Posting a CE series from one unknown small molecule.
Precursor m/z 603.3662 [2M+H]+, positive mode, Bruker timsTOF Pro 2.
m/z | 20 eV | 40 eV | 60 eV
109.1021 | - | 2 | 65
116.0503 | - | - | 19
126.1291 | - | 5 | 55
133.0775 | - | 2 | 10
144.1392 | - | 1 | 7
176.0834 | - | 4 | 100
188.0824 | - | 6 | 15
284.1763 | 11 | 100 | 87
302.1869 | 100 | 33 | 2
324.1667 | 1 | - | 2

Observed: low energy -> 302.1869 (C17H24N3O2+) base peak; high energy -> 176.0834 (C9H10N3O+) base peak.
What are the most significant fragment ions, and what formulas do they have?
302.1869 C17H24N3O2+; 284.1763 C17H22N3O+; 188.0824 C10H10N3O+; 176.0834 C9H10N3O+; 126.1291 C8H16N+; 116.0503 C8H6N+; 109.1021 C8H13+
Which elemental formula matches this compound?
C17H23N3O2
Structure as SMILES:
c1(C#N)cccc(CNC(=O)NCC2(C)CCCCC2O)c1
